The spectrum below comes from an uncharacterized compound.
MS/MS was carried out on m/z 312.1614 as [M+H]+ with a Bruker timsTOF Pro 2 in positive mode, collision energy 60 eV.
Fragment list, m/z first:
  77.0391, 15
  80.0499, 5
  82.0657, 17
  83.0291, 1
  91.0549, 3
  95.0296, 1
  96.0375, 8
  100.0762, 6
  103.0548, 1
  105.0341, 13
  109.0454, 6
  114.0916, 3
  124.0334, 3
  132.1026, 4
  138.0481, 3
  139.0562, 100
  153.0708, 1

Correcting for [M+H]+, the parent compound comes out at 312.1614 - 1.0073 = 311.1541 Da.
26 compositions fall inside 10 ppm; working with C16H22FNO4 (+2.7 ppm; RDBE 6).
Fragment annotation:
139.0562 C8H8FO+, loss of C8H15NO3
132.1026 C6H14NO2+, loss of C10H9FO2
114.0916 C6H12NO+, loss of C10H11FO3
109.0454 C7H6F+, loss of C9H17NO4; fluorobenzyl
100.0762 C5H10NO+, loss of C11H13FO3
96.0375 C6H5F+, loss of C10H18NO4
82.0657 C5H8N+, loss of C11H15FO4
80.0499 C5H6N+, loss of C11H17FO4
77.0391 C6H5+, loss of C10H18FNO4; phenyl
Putative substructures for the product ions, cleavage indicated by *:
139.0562 *Cc1ccc(OC)c(F)c1
132.1026 *N1CC(OC)CC1CO
114.0916 *CC1CC(OC)CN1*
109.0454 *Cc1ccc(*)c(F)c1
Answer: 3-(3-fluoro-4-methoxyphenyl)-1-[(2S,4S)-2-(hydroxymethyl)-4-methoxypyrrolidin-1-yl]propan-1-one; C16H22FNO4; C1(CO)CC(OC)CN1C(=O)CCc1ccc(OC)c(F)c1
